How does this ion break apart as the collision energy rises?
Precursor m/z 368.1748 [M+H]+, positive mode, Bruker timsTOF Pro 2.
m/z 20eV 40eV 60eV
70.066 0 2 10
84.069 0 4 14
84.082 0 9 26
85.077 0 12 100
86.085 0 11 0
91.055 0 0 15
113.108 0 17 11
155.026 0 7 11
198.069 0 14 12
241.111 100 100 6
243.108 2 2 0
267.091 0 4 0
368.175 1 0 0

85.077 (C4H9N2+) becomes the base peak at high energy, while 241.111 (C12H18ClN2O+) holds that role at low energy.
Which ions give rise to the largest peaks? 241.111 C12H18ClN2O+; 198.069 C10H13ClNO+; 155.026 C8H8ClO+; 113.108 C6H13N2+; 91.055 C7H7+; 86.085 C4H10N2+; 85.077 C4H9N2+; 84.082 C5H10N+. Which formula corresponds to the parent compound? C18H26ClN3O3. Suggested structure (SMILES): O=C(NC1CCOCC1)N1CCN(CCOc2ccccc2Cl)CC1.
